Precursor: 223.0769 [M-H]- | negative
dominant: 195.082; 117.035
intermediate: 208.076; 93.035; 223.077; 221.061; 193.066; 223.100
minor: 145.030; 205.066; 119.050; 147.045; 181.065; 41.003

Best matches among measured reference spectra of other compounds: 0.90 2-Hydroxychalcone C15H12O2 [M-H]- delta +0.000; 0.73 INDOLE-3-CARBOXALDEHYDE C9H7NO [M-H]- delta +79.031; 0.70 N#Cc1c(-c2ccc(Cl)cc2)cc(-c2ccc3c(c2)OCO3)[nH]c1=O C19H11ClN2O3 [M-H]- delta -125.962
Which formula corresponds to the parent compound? C15H12O2
What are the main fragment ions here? 195.082 C14H11O-, 117.035 C8H5O-, 93.035 C6H5O-
Functional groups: ketone, phenol, benzene ring
Enter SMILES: O=C(C=Cc1ccccc1)c1ccccc1O
Known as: 2'-Hydroxychalcone
Instrument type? Orbitrap ID-X
Collision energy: 45% (normalized)
